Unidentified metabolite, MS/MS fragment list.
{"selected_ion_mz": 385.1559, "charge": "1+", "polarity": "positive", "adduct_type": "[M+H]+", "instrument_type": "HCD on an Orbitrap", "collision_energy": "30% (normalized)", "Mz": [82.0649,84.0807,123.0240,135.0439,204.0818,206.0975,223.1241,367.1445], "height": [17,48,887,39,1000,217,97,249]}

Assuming [M+H]+, what neutral mass results? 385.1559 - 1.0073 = 384.1486 Da.
5 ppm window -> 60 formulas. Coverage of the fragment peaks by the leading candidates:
C21H21FN2O4 +0.2 ppm, 100%
C11H19F3N8O4 +1.3 ppm, 100%
C14H21FN8O2S -1.6 ppm, 100%
Candidates C21H21FN2O4 and C11H19F3N8O4 share identical fragment coverage; final call C21H21FN2O4 (+0.2 ppm, RDBE 12).
Interpreting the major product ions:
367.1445 C21H20FN2O3+, loss of water (H2O)
223.1241 C12H16FN2O+, loss of C9H6O3
206.0975 C12H13FNO+, loss of C9H9NO3
204.0818 C12H11FNO+, loss of C9H11NO3
135.0439 C8H7O2+, loss of C13H15FN2O2
123.0240 C7H4FO+, loss of C14H18N2O3
84.0807 C5H10N+, loss of C16H12FNO4; tetrahydropyridinium (piperidine type)
Observed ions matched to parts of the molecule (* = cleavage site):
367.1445 *C(=O)c1cccc(CC(=O)NC2CCN(C(=O)c3ccccc3F)CC2)c1
223.1241 *NC1CCN(C(=O)c2ccccc2F)CC1
206.0975 *C1CCN(C(=O)c2ccccc2F)CC1
204.0818 *C1CCN(C(=O)c2ccccc2F)CC1
All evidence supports C21H21FN2O4 with the connectivity O=C(Cc1cccc(C(=O)O)c1)NC1CCN(C(=O)c2ccccc2F)CC1.
